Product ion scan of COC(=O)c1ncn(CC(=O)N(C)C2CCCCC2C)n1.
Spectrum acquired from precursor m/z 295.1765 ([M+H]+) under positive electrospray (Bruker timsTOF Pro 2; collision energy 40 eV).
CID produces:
# strong [above 30% of base peak]
167.057 [C6H7N4O2+]
# medium [5-30%]
72.045 [C3H6NO+] / 97.102 [C7H13+] / 126.128 [C8H16N+] / 140.144 [C9H18N+] / 168.139 [C10H18NO+] / 185.067 [C6H9N4O3+]
# weak [below 5%]
139.062 [C5H7N4O+]
CCS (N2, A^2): 174.9
